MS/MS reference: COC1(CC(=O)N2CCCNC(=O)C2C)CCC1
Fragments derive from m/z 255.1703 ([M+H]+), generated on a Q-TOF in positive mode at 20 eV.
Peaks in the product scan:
Peak,Peak m/z,abundance,label
1,85.065,25,C5H9O+
2,95.050,454,C6H7O+
3,101.108,104,C5H13N2+
4,127.087,106,C6H11N2O+
5,129.103,333,C6H13N2O+
6,152.107,285,C9H14NO+
7,195.150,422,C11H19N2O+
8,223.145,999,C12H19N2O2+
9,255.171,45,C13H23N2O3+
CCS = 153.7
